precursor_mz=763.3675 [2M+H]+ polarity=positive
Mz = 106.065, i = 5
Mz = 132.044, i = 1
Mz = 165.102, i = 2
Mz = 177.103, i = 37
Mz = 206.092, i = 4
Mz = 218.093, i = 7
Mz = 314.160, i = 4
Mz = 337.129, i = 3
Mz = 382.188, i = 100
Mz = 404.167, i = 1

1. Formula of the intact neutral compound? C20H23N5O3
2. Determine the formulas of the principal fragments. 382.188 C20H24N5O3+, 218.093 C11H12N3O2+, 206.092 C10H12N3O2+, 177.103 C10H13N2O+, 106.065 C7H8N+
3. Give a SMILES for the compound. CN(C)C(=O)Nc1ccc(CNC(=O)c2ccnc(NC(=O)C3CC3)c2)cc1
4. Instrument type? Bruker timsTOF Pro 2
5. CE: 40 eV
6. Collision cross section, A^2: 266.2
